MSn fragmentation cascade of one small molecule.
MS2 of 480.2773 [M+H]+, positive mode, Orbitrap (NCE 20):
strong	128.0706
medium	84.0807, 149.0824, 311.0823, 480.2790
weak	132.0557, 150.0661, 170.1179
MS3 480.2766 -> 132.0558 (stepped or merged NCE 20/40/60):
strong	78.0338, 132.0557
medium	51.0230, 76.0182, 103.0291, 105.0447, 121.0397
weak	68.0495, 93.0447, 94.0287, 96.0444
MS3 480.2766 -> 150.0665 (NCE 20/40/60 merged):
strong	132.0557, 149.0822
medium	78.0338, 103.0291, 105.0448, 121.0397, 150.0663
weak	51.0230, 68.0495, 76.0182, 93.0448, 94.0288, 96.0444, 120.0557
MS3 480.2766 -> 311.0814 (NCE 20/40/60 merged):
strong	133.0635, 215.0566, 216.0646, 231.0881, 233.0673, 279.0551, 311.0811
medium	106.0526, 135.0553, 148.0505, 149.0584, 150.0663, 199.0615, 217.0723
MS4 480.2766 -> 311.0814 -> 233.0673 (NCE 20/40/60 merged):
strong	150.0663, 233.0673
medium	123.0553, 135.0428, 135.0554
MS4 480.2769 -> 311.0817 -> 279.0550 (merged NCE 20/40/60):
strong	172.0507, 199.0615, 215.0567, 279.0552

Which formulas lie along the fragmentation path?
C27H35FN5O2+ -(C20H29FN2O2)-> C7H6N3+
{"formula": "C27H34FN5O2", "class": "Androstane steroids", "smiles": "CN1C(=O)C(F)=CC2(C)C3CCC4(C)C(C(=O)NCc5nc6ncccc6[nH]5)CCC4C3CCC12"}
